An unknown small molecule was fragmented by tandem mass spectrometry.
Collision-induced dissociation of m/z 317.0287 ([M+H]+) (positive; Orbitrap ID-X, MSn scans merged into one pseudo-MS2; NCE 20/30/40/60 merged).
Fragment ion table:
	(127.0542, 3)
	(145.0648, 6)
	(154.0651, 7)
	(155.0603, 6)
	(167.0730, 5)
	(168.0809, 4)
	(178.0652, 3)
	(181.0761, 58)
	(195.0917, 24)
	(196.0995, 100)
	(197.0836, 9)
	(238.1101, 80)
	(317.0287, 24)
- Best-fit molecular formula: C15H13BrN2O
- What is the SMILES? CC(=O)Nc1ccc2c(c1)c1cc(Br)ccc1n2C
